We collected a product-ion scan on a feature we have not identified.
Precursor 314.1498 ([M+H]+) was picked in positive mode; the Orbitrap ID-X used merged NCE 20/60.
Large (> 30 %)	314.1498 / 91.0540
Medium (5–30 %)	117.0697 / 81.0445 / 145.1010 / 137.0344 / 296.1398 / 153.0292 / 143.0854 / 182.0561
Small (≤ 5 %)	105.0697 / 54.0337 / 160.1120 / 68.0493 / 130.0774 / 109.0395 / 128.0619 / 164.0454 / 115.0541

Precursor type [M+H]+; M(neutral) = 314.1498 - 1.0073 = 313.1425 Da.
Tolerance 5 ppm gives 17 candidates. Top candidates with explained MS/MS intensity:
C15H21F2N3S +0.3 ppm, 85%
C17H19N3O3 -0.4 ppm, 100%
C11H20N7O2P +2.9 ppm, 85%
C14H20FN3O4 -4.0 ppm, 100%
Result: C17H19N3O3 (-0.4 ppm, RDBE 10). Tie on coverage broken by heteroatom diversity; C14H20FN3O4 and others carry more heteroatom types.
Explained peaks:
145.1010 C11H13+, loss of C6H7N3O3
137.0344 C6H5N2O2+, loss of C11H15NO
117.0697 C9H9+, loss of C8H11N3O3
91.0540 C7H7+, loss of C10H13N3O3; benzyl/tropylium
81.0445 C4H5N2+, loss of C13H15NO3
Cleavage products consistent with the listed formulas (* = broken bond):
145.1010 *CCC(C*)Cc1ccccc1
137.0344 *C(=O)c1cc(C(*)=O)n(C)n1
91.0540 *Cc1ccccc1
81.0445 *c1cc(*)n(C)n1
The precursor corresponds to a C17H19N3O3 species with structure Cn1nc(C(=O)O)cc1C(=O)N1CCC(Cc2ccccc2)C1.
